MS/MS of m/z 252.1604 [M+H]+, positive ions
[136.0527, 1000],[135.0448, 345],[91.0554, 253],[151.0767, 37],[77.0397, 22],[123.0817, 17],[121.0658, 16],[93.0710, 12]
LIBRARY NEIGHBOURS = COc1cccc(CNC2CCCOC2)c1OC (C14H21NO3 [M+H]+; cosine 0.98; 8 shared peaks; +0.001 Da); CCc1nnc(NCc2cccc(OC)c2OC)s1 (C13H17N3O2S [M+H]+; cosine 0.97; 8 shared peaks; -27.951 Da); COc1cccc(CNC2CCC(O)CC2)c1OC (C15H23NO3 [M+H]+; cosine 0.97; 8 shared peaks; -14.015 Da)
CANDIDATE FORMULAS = C11H22FNO4 (-0.6 ppm), C14H21NO3 (+3.9 ppm), C8H22N5O2P (+8.0 ppm), C11H25NO3S (-9.5 ppm); 8 CHNOPSFCl formulas within 10 ppm
FORMULA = C14H21NO3
FRAGMENTS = 151.0767 C9H11O2+, 136.0527 C8H8O2+, 135.0448 C8H7O2+, 91.0554 C7H7+
DIAGNOSTIC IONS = 91.0554 = benzyl/tropylium; 77.0397 = phenyl
GROUPS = methoxy, secondary amine, benzene ring
SMILES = COc1cccc(CNC2CCOCC2)c1OC
INSTRUMENT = Bruker timsTOF Pro 2
COLLISION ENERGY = 40 eV
CCS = 158.9
